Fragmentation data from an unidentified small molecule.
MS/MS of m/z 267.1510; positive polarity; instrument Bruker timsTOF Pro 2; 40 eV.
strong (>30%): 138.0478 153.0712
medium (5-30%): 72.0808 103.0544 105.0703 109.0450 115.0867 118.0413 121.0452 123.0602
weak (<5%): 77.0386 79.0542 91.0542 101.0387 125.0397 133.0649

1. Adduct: [M+H]+
2. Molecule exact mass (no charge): 266.1431
3. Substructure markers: 109.0450 = fluorobenzyl, 77.0386 = phenyl
4. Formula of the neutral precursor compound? C14H19FN2O2
5. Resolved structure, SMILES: C=C(C)CNC(=O)NC(C)c1ccc(OC)c(F)c1
